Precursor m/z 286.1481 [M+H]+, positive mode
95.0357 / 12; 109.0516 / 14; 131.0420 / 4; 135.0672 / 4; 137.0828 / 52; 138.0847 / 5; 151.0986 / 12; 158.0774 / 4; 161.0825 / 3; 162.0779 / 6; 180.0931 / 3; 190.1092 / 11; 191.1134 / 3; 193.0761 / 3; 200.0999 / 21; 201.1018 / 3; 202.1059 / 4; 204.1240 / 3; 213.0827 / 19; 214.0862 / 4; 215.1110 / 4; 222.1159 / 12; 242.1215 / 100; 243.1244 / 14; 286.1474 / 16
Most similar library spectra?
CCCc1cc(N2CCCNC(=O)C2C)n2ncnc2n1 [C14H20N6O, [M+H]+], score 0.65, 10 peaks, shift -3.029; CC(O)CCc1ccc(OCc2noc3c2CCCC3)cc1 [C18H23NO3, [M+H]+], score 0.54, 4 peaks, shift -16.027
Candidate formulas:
C12H17F2N5O (+2.5 ppm), C12H25F2NS2 (+4.1 ppm), C12H20FN5S (-5.3 ppm), C13H26Cl2FN (-6.3 ppm), C8H24N5O2PS (+7.0 ppm); 18 CHNOPSFCl formulas within 10 ppm
Q: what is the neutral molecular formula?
C12H17F2N5O
Fragmentation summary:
242.1215 C10H14F2N5+; 190.1092 C9H12N5+; 162.0779 C7H8N5+
Rings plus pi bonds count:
6
Molecular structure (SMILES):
CCCc1cc(N(CCO)CC(F)F)n2ncnc2n1
MS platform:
Bruker timsTOF Pro 2
Collision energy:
40 eV
Collision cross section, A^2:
161.8
